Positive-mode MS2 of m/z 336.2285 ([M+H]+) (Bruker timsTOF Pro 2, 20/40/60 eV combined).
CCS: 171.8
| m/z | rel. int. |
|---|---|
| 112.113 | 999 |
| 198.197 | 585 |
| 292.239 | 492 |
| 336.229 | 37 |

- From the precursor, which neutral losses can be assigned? CO2 (carbon dioxide) to 292.239
- Empirical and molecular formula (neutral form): C18H29N3O3
- SMILES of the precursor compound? CN1CCCCC1CN1CCN(C(=O)C2(C(=O)O)CC=CC2)CC1
